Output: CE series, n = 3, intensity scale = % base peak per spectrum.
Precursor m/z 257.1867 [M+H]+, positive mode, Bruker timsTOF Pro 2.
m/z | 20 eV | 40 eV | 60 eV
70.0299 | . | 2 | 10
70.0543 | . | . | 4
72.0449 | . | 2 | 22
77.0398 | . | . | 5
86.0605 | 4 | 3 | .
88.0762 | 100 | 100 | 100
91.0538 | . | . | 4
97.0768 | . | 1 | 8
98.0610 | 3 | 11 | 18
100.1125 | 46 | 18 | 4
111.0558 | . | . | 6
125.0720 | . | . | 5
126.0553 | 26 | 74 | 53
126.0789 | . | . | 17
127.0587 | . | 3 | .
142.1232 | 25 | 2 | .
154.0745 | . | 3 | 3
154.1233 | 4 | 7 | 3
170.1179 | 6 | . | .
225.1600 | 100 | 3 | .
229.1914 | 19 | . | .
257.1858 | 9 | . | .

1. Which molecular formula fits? C13H24N2O3
2. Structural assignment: C1CC(=O)NC(CC(C)(C)C)C(=O)N1CCOC
